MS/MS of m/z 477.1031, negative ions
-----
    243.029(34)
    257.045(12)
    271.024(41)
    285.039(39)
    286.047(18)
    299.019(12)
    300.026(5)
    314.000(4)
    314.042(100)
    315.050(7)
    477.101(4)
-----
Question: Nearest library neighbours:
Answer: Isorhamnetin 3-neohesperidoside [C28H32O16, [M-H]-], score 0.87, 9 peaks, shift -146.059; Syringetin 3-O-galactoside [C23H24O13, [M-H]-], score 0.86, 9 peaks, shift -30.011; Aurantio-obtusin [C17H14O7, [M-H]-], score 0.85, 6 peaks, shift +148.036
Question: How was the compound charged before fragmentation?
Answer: [M-H]-
Question: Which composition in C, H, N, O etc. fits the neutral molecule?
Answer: C22H22O12
Question: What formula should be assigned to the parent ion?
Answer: C22H21O12-
Question: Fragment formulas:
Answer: 315.050 C16H11O7-, 314.042 C16H10O7-, 300.026 C15H8O7-, 299.019 C15H7O7-, 286.047 C15H10O6-, 285.039 C15H9O6-, 271.024 C14H7O6-, 257.045 C14H9O5-
Question: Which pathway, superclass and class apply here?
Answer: Shikimates and Phenylpropanoids / Flavonoids / Flavonols
Question: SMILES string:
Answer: COc1cc(-c2oc3cc(O)cc(O)c3c(=O)c2OC2OC(CO)C(O)C(O)C2O)ccc1O
Question: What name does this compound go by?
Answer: isorhamnetin-3-O-glucoside
Question: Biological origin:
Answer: Ginkgo biloba, Brassica rapa, Anthyllis onobrychoides, Warburgia stuhlmannii, among others
Question: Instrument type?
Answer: Orbitrap ID-X
Question: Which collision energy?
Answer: NCE 45
